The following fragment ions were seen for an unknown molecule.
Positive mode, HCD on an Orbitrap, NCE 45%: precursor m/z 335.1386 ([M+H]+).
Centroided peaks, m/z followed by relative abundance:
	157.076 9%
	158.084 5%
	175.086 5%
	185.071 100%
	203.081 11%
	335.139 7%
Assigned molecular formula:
C20H18N2O3
Annotation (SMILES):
Cc1ccc(C(=O)COC(=O)c2ccc3nc(C)c(C)nc3c2)cc1
